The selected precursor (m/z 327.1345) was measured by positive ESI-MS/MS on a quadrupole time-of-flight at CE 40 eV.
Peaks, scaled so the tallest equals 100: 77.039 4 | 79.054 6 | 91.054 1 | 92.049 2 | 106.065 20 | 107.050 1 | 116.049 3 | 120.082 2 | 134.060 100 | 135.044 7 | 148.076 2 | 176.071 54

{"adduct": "[M+H]+", "formula": "C18H18N2O4", "groups": "ester, amide, benzene ring, pyridine", "smiles": "c1ccc(C(N)=O)cc1COC(=O)c1cc2c([nH]c1=O)CCCC2"}
